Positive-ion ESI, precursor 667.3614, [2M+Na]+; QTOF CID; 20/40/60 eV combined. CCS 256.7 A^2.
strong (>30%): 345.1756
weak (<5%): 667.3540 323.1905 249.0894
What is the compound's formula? C18H24F2N2O.
